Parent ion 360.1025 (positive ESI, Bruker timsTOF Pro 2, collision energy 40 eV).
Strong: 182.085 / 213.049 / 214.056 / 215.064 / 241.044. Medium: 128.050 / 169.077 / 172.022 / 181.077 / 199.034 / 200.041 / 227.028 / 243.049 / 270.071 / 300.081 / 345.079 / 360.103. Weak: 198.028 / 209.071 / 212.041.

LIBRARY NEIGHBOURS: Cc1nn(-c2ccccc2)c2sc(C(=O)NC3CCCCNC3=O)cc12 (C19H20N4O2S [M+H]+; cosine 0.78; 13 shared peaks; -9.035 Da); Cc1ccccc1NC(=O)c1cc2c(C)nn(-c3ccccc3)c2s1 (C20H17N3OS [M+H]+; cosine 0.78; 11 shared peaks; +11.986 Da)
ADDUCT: [M+H]+
FORMULA: C17H17N3O4S
PRECURSOR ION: C17H18N3O4S+
SMILES: c1ccccc1-n1nc(C)c2cc(C(=O)NCC(O)C(=O)OC)sc21
